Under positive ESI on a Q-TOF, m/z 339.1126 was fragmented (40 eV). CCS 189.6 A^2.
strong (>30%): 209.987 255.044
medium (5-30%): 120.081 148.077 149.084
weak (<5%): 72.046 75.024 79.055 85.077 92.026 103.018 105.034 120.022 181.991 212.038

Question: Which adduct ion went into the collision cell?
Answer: [M+H]+
Question: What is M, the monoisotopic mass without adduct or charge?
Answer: 338.1049
Question: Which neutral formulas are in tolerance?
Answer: C14H18N4O4S (+1.3 ppm), C10H18N4O9 (-6.1 ppm), C13H23Cl2F3O2 (+7.7 ppm), C14H19ClN6S (-8.0 ppm); 81 CHNOPSFCl formulas within 10 ppm
Question: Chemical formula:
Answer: C14H18N4O4S
Question: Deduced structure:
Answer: CCCc1nnc(NS(=O)(=O)c2ccc(C(=O)N(C)C)cc2)o1
